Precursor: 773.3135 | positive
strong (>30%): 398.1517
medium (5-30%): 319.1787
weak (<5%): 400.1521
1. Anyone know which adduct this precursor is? [2M+Na]+
2. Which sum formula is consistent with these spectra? C19H25N3O3S
3. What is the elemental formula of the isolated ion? C38H50N6NaO6S2+
4. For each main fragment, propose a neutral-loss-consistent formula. 319.1787 C19H24N2NaO+
5. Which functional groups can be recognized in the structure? amide; aniline nitrogen; sulfonamide; benzene ring
6. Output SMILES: NS(=O)(=O)N1CCc2ccc(NC(=O)C3C4CC5CC(C4)CC3C5)cc21
7. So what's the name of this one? N-(1-sulfamoyl-2,3-dihydro-1H-indol-6-yl)adamantane-2-carboxamide
8. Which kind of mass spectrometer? Bruker timsTOF Pro 2
9. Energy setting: 60 eV
10. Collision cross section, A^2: 265.5
